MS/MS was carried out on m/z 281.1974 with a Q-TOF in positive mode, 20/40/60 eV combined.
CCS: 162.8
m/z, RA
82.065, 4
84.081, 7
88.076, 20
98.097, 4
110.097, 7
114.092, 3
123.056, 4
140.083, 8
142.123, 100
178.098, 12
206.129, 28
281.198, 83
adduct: [M+H]+
formula: C14H24N4O2
fragments: 206.129 C11H16N3O+; 178.098 C9H12N3O+; 142.123 C8H16NO+; 140.083 C6H10N3O+; 123.056 C6H7N2O+; 110.097 C7H12N+; 88.076 C4H10NO+; 84.081 C5H10N+
smiles: C(COC)N1CCC(Nc2nc(C)cc(OC)n2)CC1
